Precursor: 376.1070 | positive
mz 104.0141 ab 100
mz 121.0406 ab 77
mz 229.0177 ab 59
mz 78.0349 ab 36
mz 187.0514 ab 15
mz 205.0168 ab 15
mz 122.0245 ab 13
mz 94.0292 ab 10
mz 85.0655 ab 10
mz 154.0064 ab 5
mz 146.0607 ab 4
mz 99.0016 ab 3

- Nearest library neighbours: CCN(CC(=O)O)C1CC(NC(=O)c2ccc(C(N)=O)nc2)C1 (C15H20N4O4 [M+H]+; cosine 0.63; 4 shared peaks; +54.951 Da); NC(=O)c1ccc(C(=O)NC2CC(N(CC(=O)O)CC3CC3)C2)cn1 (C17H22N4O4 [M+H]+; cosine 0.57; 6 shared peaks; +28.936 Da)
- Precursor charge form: [M+H]+
- What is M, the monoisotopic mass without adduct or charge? 375.0986
- Candidate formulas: C18H18ClN3O4 (+3.0 ppm), C11H20ClF6N3S (+7.1 ppm), C10H19F2N5O6S (-7.2 ppm), C15H18FNO9 (+8.4 ppm), C16H17ClF3N3O2 (+9.6 ppm); 123 CHNOPSFCl formulas within 10 ppm
- Empirical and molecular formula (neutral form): C18H18ClN3O4
- Resolved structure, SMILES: NC(=O)c1cccc(C(=O)Nc2cc(Cl)ccc2OCC2CCCO2)n1
- Putative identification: N2-{5-chloro-2-[(oxolan-2-yl)methoxy]phenyl}pyridine-2,6-dicarboxamide
- Which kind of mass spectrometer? Bruker timsTOF Pro 2
- CE: 60 eV
- Collision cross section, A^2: 187.3
